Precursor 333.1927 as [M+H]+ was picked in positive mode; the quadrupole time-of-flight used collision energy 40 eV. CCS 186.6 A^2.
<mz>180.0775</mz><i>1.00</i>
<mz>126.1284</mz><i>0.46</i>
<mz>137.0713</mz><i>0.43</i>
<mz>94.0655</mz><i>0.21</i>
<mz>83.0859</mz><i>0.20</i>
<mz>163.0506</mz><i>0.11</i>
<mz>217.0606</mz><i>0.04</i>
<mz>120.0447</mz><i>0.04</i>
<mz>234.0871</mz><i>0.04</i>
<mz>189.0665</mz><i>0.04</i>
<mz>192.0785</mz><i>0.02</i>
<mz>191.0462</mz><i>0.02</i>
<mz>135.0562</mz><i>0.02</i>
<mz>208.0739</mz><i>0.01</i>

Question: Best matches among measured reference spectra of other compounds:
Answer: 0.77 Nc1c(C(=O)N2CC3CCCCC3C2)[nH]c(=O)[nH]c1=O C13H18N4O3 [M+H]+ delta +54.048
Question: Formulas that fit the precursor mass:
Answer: C17H24N4O3 (+1.8 ppm), C15H29N2O4P (-3.2 ppm), C15H21FN8 (-5.7 ppm), C15H23F3N4O (+9.1 ppm); 26 CHNOPSFCl formulas within 10 ppm
Question: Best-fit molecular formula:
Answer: C17H24N4O3
Question: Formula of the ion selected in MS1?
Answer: C17H25N4O3+
Question: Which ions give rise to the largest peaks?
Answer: 217.0606 C11H9N2O3+; 180.0775 C8H10N3O2+; 163.0506 C8H7N2O2+; 137.0713 C7H9N2O+; 126.1284 C8H16N+; 120.0447 C7H6NO+; 94.0655 C6H8N+; 83.0859 C6H11+
Question: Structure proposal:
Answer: CN(CC(=O)Nc1cc(C(N)=O)cc(C(N)=O)c1)C1CCCCC1
Question: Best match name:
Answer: 5-{2-[cyclohexyl(methyl)amino]acetamido}benzene-1,3-dicarboxamide
